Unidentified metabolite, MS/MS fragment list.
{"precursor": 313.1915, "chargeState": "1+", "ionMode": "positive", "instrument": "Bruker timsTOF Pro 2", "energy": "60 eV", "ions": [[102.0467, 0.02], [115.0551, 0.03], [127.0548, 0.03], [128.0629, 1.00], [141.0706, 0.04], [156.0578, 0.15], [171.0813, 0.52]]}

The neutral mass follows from [M+H]+ as 313.1915 - 1.0073 = 312.1842 Da.
My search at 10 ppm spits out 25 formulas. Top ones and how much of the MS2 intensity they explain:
C10H26FN6O2P +1.1 ppm, 90%
C19H24N2O2 +1.4 ppm, 100%
C12H21FN8O +6.4 ppm, 67%
Result: C19H24N2O2 explains the most MS/MS signal at +1.4 ppm, RDBE 9.
Explained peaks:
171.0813 C12H11O+, loss of C7H14N2O
156.0578 C11H8O+, loss of C8H17N2O
141.0706 C11H9+, loss of C8H16N2O2
128.0629 C10H8+, loss of C9H17N2O2
115.0551 C9H7+, loss of C10H18N2O2
The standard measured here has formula C19H24N2O2 and structure CNC(=O)C1CCCN(Cc2ccc3cc(OC)ccc3c2)C1.
